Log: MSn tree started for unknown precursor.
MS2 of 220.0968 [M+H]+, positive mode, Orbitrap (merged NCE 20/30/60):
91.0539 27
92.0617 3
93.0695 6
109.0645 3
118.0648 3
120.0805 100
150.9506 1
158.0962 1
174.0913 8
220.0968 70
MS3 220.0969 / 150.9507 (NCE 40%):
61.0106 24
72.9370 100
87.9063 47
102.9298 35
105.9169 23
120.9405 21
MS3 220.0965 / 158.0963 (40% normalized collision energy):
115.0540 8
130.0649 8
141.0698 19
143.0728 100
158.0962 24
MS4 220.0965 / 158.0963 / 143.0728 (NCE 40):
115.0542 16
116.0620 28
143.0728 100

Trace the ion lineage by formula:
C12H14NO3+, minus CH2O3 gives C11H12N+, minus CH3 gives C10H9N+
Molecular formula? C12H13NO3. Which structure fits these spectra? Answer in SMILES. Cc1ccccc1N1CC(C(=O)O)CC1=O.
